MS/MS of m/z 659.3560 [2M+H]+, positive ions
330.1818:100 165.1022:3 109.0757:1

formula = C18H23N3O3
name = 3-(methoxymethyl)-N-[2-(1-methyl-1H-imidazol-5-yl)oxan-4-yl]benzamide
smiles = COCc1cccc(C(=O)NC2CCOC(c3cncn3C)C2)c1
instrument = Bruker timsTOF Pro 2
collision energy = 40 eV
ccs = 250.8
